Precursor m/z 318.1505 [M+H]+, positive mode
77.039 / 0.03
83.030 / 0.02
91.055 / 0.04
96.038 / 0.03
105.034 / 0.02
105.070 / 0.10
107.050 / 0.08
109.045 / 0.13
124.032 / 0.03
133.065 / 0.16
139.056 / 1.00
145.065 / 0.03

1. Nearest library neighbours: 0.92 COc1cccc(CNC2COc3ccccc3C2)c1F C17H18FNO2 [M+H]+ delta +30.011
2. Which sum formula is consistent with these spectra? C18H20FNO3
3. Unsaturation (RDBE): 9
4. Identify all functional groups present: alcohol; methoxy; secondary amine; benzene ring; aryl fluoride
5. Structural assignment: C1c2ccccc2OCC1(CO)NCc1cccc(OC)c1F
6. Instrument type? Bruker timsTOF Pro 2
7. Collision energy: 40 eV
8. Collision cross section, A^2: 171.0
